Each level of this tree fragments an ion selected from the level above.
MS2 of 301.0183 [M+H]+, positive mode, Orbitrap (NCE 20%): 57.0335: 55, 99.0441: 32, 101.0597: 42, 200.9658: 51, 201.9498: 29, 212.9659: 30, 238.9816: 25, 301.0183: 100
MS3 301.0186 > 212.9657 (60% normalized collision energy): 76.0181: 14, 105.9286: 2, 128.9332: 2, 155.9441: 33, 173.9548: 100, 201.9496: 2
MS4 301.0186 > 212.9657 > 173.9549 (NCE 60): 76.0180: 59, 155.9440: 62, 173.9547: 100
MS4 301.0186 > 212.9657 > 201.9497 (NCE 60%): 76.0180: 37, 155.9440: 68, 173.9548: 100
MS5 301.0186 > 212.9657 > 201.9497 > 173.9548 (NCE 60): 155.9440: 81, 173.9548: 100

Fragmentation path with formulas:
C11H14BrN2O3+ -(C4H8O2)-> C7H6BrN2O+ -(C2HN)-> C5H5BrNO+
Which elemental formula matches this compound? C11H13BrN2O3. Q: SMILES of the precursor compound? N(CC1COCCO1)C(=O)c1ncccc1Br.
